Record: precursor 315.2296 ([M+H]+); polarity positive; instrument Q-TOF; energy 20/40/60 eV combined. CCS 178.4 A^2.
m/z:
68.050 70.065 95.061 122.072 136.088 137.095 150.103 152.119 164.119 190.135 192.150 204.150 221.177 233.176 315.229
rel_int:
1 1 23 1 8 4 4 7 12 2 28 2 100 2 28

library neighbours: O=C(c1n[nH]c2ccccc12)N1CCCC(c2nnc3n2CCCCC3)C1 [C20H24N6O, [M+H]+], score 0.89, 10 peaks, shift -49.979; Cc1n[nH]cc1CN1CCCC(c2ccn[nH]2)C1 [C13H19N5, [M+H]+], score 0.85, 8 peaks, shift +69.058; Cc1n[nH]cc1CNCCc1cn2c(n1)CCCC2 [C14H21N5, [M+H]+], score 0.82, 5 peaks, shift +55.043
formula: C17H26N6
fragments: 221.177 C12H21N4+, 192.150 C11H18N3+, 164.119 C9H14N3+, 152.119 C8H14N3+, 150.103 C8H12N3+, 137.095 C7H11N3+, 136.088 C7H10N3+, 95.061 C5H7N2+
smiles: C1CCCn2c(nnc2C2CCCN(Cc3c[nH]nc3C)C2)C1
name: 1-[(3-methyl-1H-pyrazol-4-yl)methyl]-3-{5H,6H,7H,8H,9H-[1,2,4]triazolo[4,3-a]azepin-3-yl}piperidine
